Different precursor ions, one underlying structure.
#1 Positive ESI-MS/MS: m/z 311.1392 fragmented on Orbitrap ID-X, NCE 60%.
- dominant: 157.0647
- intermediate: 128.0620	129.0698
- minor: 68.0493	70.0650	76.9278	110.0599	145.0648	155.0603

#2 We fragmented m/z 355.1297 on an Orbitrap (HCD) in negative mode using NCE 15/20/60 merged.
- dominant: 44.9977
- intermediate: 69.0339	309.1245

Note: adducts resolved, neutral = 310.1319 from 311.1392 as [M+H]+, 310.1315 from 355.1297 as [M+HCOO]-.
Proposed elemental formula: C18H18N2O3. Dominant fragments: from the [M+H]+ precursor, 157.0647 C11H9O+; 129.0698 C10H9+; 128.0620 C10H8+; 70.0650 C4H8N+. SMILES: C(C(=O)NCc1ccc(-c2ccoc2)cc1)c1c(C)noc1C.
